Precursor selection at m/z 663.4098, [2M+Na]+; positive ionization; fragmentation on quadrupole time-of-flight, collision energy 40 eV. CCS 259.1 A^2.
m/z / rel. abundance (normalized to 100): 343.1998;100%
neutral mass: 320.2100
formula: C18H28N2O3
precursor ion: C36H56N4NaO6+
